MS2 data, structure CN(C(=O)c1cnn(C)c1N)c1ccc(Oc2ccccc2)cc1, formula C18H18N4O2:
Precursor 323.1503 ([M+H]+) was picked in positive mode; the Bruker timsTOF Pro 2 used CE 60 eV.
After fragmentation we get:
Dominant at m/z 124.051,198.092,185.084,105.058,108.045,104.050.
Intermediate at m/z 141.071,115.055,170.073,97.040,77.039,106.065,182.061,169.065,82.029,153.069.
Ion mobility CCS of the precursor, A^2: 183.2
